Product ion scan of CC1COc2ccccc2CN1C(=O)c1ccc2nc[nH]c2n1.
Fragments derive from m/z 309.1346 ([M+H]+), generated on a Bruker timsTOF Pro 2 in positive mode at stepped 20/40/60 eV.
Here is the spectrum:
mz,intensity
145.052,100
203.094,90
118.041,67
309.135,17
146.035,9
